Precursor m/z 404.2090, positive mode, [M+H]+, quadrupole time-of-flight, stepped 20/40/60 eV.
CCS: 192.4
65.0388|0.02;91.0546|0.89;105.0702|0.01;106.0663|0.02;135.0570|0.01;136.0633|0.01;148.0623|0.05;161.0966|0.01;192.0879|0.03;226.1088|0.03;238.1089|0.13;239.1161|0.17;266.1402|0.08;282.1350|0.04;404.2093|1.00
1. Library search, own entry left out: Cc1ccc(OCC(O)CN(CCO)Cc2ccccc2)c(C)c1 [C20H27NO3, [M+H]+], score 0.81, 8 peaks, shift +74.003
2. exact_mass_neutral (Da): 403.2008
3. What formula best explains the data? C23H25N5O2
4. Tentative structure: Cc1ccc(C)c(OCC(O)Cn2cnc3c(NCc4ccccc4)ncnc32)c1
